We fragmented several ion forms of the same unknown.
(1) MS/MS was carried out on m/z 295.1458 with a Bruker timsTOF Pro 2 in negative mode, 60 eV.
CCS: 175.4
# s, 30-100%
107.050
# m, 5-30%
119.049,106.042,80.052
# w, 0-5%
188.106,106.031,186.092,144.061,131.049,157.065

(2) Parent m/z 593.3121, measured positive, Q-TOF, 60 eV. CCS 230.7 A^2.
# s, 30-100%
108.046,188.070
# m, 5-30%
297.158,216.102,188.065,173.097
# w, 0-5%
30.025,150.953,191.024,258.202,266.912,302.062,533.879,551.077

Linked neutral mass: 296.1531 from 295.1458 as [M-H]-; 296.1524 from 593.3121 as [2M+H]+
Question: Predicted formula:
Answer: C18H20N2O2
Question: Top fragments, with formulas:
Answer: from the [2M+H]+ precursor, 297.158 C18H21N2O2+, 216.102 C13H14NO2+, 188.070 C11H10NO2+, 173.097 C12H13O+, 108.046 C6H6NO+
Question: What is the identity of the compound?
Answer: 1'-(2-methyl-1H-pyrrole-3-carbonyl)-3,4-dihydrospiro[1-benzopyran-2,3'-pyrrolidine]
Question: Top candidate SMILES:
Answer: Cc1[nH]ccc1C(=O)N1CCC2(CCc3ccccc3O2)C1
